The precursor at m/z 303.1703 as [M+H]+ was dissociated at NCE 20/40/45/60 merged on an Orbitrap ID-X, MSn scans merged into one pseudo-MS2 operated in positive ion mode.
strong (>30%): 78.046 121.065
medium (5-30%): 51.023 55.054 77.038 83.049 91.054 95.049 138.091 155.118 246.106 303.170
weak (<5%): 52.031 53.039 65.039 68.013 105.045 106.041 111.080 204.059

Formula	C17H22N2O3
Fragments	155.118 C8H15N2O+, 121.065 C8H9O+, 78.046 C6H6+
Smiles	C1C(=O)C=C(NNC(=O)Cc2ccc(OC)cc2)CC1(C)C
